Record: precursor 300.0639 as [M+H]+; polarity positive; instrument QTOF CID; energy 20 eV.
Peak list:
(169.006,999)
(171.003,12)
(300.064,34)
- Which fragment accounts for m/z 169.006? C8H6ClO2+
- What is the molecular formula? C13H14ClNO5
- IHD? 7
- In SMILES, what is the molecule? COc1ccc(Cl)cc1C(=O)N1CCOC(C(=O)O)C1
